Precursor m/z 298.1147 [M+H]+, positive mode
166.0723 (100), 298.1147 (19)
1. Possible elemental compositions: C11H15N5O5 (+0.4 ppm), C11H23NO4S2 (+1.9 ppm), C13H22Cl2FNO (+4.0 ppm); 18 CHNOPSFCl formulas within 5 ppm
2. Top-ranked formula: C11H15N5O5
3. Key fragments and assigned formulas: 166.0723 C6H8N5O+
4. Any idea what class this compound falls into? Nucleosides, nucleotides, and analogues > Purine nucleosides
5. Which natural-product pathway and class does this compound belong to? Carbohydrates; Nucleosides
6. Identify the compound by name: Spongosine
7. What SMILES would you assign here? COc1nc(N)c2ncn(C3OC(CO)C(O)C3O)c2n1
8. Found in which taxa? Vibrio harveyi
9. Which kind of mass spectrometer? Orbitrap ID-X
10. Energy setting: NCE 20
